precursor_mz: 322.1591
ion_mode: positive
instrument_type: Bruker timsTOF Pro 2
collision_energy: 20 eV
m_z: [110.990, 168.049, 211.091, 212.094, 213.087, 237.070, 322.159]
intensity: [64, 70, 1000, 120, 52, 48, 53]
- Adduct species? [M+H]+
- Which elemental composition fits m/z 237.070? C11H13N2O2S+
- Which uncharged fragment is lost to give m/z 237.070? C5H11N
- Predicted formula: C16H23N3O2S
- Number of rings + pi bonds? 7
- Best-matching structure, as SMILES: O=C(NCC1CCC1)N1CCCN(C(=O)c2cccs2)CC1
